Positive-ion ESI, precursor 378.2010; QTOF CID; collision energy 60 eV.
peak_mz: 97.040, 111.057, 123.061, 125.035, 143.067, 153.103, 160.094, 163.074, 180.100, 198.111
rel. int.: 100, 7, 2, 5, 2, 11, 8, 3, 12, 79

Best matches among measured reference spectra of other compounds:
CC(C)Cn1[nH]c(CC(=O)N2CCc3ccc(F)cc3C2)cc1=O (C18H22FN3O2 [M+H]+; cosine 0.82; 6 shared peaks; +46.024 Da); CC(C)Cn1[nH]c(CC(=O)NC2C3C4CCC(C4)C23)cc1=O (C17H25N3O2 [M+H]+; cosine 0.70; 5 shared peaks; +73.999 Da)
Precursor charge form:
[M+H]+
Which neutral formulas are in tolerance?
C17H26F3N3O3 (+2.9 ppm), C23H27N3S (+3.1 ppm), C12H27ClF3N7O (+5.2 ppm); 56 CHNOPSFCl formulas within 10 ppm
So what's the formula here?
C17H26F3N3O3
Which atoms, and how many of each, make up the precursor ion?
C17H27F3N3O3+
Loss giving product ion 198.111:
C9H12N2O2
2D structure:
CC(C)Cn1[nH]c(CC(=O)N2CCC(C(C)(O)C(F)(F)F)CC2)cc1=O
